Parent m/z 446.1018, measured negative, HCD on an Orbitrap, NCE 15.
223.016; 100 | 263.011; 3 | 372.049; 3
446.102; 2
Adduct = [M-H]-
Candidate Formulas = C17H25ClF3NO5S (-0.7 ppm), C12H26Cl2F3N5O3S (+1.2 ppm), C22H22ClNO7 (+1.3 ppm), C15H20Cl2FN9O2 (-2.3 ppm), C15H25Cl2F2N5O2S (+3.7 ppm); 138 CHNOPSFCl formulas within 5 ppm
Formula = C22H22ClNO7
Fragments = 263.011 C13H8ClO4-; 223.016 C11H8ClO3-
Groups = amide; methoxy; benzene ring; aryl chloride
Smiles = COc1cc(NC(=O)COc2cc3oc(=O)c(C)c(C)c3cc2Cl)cc(OC)c1OC
